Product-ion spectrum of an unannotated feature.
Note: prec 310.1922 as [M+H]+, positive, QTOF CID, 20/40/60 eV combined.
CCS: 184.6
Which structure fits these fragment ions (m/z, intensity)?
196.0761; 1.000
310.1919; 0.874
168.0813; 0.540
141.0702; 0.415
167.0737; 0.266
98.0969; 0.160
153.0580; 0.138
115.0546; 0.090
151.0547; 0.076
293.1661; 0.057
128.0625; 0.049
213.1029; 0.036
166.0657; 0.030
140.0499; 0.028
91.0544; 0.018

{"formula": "C19H23N3O", "smiles": "Cc1nc(-c2ccccc2)ccc1C(=O)NC1CNCCC1C"}
